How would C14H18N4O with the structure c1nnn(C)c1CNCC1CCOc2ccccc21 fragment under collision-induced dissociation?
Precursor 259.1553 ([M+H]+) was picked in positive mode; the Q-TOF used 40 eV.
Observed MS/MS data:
strong (>30%): 84.0564 [C3H6N3+] 91.0547 [C7H7+] 147.0809 [C10H11O+]
medium (5-30%): 107.0495 [C7H7O+] 115.0547 [C9H7+] 117.0705 [C9H9+] 119.0860 [C9H11+] 127.0546 [C10H7+] 132.0575 [C7H6N3+] 145.0655 [C10H9O+]
weak (<5%): 119.0499 [C8H7O+] 129.0704 [C10H9+] 176.1077 [C11H14NO+]
